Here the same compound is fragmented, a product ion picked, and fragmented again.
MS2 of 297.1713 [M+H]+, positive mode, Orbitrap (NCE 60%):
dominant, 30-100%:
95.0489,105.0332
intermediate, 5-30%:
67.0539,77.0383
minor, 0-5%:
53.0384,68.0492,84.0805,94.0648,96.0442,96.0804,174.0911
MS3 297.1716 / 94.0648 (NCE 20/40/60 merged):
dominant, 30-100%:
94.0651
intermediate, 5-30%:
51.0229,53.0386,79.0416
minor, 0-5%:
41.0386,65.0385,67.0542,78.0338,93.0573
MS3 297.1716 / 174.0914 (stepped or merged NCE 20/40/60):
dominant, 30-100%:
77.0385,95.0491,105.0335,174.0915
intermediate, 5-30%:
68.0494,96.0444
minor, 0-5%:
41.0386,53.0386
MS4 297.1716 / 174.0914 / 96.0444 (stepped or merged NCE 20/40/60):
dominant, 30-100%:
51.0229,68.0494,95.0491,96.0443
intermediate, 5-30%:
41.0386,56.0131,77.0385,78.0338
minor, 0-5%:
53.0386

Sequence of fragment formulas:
C17H21N4O+, minus C11H13N3O gives C6H8N+
C17H21N4O+, minus C6H9N3 gives C11H12NO+, minus C6H6 gives C5H6NO+
Candidate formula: C17H20N4O
Structure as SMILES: O=C(c1ccccc1)N1CCC(Cn2cc(C3CC3)nn2)C1
